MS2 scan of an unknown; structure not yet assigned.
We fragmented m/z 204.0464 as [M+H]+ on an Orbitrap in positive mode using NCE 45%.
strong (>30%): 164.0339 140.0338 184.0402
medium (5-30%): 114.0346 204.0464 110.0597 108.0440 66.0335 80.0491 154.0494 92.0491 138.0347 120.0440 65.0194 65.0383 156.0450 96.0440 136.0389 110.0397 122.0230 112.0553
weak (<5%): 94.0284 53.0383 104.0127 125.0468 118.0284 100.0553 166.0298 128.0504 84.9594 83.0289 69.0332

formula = C8H7F2NO3
smiles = O=C(O)c1ccn(CC(F)F)c(=O)c1
